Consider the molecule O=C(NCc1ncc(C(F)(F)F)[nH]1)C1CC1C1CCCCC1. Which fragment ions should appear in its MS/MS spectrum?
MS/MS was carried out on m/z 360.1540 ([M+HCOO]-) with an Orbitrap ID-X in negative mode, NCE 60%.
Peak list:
INTENSE (above 30% of base peak):
166.123 / 41.998
MODERATE (5-30%):
135.017 / 165.028 / 314.148
FAINT (below 5%):
164.044
